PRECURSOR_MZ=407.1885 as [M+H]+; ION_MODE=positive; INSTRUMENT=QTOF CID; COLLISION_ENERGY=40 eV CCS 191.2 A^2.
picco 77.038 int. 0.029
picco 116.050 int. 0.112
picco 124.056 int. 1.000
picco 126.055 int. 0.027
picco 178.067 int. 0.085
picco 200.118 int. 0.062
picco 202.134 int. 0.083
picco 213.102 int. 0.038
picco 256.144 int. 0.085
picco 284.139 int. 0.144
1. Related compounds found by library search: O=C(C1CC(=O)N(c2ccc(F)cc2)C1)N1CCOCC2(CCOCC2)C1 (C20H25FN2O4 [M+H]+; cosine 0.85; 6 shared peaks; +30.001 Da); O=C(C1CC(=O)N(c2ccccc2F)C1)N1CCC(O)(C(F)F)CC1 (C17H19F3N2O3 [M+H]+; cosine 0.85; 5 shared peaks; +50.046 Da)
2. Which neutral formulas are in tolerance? C18H26F4N4S (-0.5 ppm), C13H32FN4O5PS (-0.7 ppm), C23H23FN4O2 (+1.8 ppm); 127 CHNOPSFCl formulas within 10 ppm
3. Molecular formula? C23H23FN4O2
4. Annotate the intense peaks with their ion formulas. 284.139 C16H18N3O2+, 256.144 C15H18N3O+, 213.102 C13H13N2O+, 202.134 C12H16N3+, 200.118 C12H14N3+, 178.067 C10H9FNO+, 124.056 C7H7FN+, 116.050 C8H6N+
5. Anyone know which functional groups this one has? amide; lactam; tertiary amine; nitrile; benzene ring; piperazine; aryl fluoride
6. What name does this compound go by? 4-({4-[1-(2-fluorophenyl)-5-oxopyrrolidine-3-carbonyl]piperazin-1-yl}methyl)benzonitrile
7. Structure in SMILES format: N#Cc1ccc(CN2CCN(C(=O)C3CC(=O)N(c4ccccc4F)C3)CC2)cc1
